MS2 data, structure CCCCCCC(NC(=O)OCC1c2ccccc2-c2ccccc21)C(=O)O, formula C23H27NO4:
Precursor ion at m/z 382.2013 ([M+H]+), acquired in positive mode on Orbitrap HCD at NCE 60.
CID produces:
55.054=10%|74.023=7%|90.046=16%|114.127=22%|178.077=67%|179.085=100%
